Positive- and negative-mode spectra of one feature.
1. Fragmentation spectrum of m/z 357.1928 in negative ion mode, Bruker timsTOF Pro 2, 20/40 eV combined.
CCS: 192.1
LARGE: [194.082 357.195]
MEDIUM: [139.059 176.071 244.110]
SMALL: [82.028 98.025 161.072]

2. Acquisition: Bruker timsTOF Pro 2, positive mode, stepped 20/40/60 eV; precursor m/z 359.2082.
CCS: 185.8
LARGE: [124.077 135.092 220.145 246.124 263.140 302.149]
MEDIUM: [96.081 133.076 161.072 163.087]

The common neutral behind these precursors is 358.2001 from 357.1928 as [M-H]-, 358.2009 from 359.2082 as [M+H]+.
Deduce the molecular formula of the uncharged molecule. C19H26N4O3. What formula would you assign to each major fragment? from the [M-H]- precursor, 244.110 C13H14N3O2-; 194.082 C10H12NO3-; 176.071 C10H10NO2-; 98.025 C4H4NO2-; 82.028 C4H4NO-. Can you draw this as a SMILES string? Cc1c(C2C(C(=O)NCC3=CCCOC3)CC(=O)N2C2CC2)cnn1C.
